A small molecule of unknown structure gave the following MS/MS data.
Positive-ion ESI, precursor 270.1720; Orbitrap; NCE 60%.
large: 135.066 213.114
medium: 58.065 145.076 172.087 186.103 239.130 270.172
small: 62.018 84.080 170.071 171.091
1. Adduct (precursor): [M+H]+
2. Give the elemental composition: C15H19N5
3. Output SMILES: CN1CCN(c2cc(-c3ccccc3)nc(N)n2)CC1
